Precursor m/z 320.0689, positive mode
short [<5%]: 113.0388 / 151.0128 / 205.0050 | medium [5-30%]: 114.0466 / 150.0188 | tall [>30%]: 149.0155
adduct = [M+H]+
formula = C16H14ClNO4
fragments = 149.0155 C9H6Cl+, 114.0466 C9H6+
smiles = O=C(O)C1CCCN1C(=O)c1ccc(-c2ccccc2Cl)o1
name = (2R)-1-[5-(2-chlorophenyl)furan-2-carbonyl]pyrrolidine-2-carboxylic acid
instrument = Bruker timsTOF Pro 2
collision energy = 60 eV
ccs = 242.8
